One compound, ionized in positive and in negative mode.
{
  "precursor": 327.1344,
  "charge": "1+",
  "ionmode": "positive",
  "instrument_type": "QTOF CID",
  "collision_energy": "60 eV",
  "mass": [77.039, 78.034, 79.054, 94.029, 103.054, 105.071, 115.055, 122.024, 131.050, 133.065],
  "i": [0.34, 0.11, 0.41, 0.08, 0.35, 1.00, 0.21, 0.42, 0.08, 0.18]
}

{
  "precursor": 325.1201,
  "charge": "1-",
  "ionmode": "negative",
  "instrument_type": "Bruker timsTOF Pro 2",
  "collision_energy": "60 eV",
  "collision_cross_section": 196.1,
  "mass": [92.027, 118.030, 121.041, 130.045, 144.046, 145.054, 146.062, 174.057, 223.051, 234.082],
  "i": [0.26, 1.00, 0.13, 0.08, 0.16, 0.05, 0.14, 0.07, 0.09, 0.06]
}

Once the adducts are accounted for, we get 326.1271 from 327.1344 as [M+H]+, 326.1274 from 325.1201 as [M-H]-.
Based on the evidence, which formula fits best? C18H18N2O4
Can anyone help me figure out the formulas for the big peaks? from the [M+H]+ precursor, 122.024 C6H4NO2+, 105.071 C8H9+, 103.054 C8H7+, 79.054 C6H7+, 77.039 C6H5+
Connectivity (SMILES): O=C(O)c1ccc(C(=O)NC2(c3ccc(OCC)cc3)CC2)nc1
